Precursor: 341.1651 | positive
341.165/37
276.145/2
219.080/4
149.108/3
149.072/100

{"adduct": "[M+H]+", "candidate_formulas": "C15H24N4O3S (+2.7 ppm), C12H23ClF2N6O (-3.4 ppm), C18H20F4N2 (+4.6 ppm); 46 CHNOPSFCl formulas within 10 ppm", "formula": "C15H24N4O3S", "smiles": "CS(=O)(=O)NCC1CCN(C(=O)c2cnn3c2CCCC3)CC1", "instrument": "Bruker timsTOF Pro 2", "collision_energy": "20 eV", "ccs": "178.5"}
